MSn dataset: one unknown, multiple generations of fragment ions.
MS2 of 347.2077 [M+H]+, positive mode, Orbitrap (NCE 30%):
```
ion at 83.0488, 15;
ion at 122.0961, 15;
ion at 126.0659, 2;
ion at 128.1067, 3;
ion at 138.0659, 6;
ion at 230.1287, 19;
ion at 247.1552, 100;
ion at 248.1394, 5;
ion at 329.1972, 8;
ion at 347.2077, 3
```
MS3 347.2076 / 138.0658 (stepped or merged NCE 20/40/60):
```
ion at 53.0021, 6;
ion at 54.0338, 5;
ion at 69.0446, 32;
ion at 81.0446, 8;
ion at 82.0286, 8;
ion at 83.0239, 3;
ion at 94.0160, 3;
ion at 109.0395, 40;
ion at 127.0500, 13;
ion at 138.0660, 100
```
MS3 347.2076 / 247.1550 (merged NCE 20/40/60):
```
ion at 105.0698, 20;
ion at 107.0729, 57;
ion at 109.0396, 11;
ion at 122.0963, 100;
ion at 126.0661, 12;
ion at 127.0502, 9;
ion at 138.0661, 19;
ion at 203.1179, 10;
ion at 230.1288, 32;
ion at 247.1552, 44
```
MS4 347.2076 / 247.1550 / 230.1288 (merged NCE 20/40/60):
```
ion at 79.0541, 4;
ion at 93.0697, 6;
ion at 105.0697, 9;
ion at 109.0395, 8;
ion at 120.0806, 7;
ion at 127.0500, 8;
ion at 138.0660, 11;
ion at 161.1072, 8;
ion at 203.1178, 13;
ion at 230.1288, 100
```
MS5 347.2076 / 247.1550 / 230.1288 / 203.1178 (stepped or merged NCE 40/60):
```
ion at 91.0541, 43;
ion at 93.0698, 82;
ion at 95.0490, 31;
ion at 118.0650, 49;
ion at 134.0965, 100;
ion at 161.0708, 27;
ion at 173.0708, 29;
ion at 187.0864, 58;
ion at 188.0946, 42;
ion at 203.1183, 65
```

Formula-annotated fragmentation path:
C18H27N4O3+, minus C12H19NO2 gives C6H8N3O+
C18H27N4O3+, minus C5H8O2 gives C13H19N4O+, minus H3N gives C13H16N3O+, minus CHN gives C12H15N2O+
{"formula": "C18H26N4O3", "smiles": "n1c(OC)ccnc1NCC12CC(NC(=O)C3CC3C)(C1)C(C)(C)O2"}
